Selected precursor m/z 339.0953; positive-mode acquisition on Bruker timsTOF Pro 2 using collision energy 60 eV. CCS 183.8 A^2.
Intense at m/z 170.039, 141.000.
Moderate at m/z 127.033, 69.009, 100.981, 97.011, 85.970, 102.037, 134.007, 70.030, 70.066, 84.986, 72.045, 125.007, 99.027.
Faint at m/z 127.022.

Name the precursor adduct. [M+H]+
How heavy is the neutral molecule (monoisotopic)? 338.0871
Annotated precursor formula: C14H19N4O2S2+
Which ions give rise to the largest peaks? 170.039 C6H8N3OS+, 127.033 C5H7N2S+, 69.009 C2HN2O+
What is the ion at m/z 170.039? C6H8N3OS+
From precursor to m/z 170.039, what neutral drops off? C8H11NOS
So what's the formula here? C14H18N4O2S2
How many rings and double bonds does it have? 8
What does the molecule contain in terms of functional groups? urea, morpholine, thiophene
Annotated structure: CCCc1nnc(NC(=O)N2CCOC(c3ccsc3)C2)s1
Name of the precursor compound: N-(5-propyl-1,3,4-thiadiazol-2-yl)-2-(thiophen-3-yl)morpholine-4-carboxamide
